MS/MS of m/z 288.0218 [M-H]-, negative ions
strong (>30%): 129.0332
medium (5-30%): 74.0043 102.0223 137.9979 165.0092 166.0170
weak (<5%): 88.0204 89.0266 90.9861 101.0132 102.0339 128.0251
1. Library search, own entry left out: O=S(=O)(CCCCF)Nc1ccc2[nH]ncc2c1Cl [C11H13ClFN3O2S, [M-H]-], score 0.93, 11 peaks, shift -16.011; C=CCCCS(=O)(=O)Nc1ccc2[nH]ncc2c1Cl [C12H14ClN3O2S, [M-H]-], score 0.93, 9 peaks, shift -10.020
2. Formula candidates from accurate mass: C9H9F5NO2P (-0.1 ppm), C10H12ClN3O3S (+1.0 ppm), C9H9F2N5S2 (+8.1 ppm); 50 CHNOPSFCl formulas within 10 ppm
3. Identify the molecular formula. C10H12ClN3O3S
4. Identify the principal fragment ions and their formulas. 166.0170 C7H5ClN3-; 102.0339 C7H4N-
5. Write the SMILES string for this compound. c12ccc(NS(=O)(=O)CCOC)c(Cl)c1cn[nH]2
6. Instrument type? Bruker timsTOF Pro 2
7. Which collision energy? 60 eV
8. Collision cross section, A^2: 160.5
